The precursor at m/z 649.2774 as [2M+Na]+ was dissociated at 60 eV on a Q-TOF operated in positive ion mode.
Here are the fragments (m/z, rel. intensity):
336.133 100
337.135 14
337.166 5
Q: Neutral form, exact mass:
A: 313.1426
Q: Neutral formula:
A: C17H19N3O3
Q: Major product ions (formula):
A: 336.133 C17H19N3NaO3+
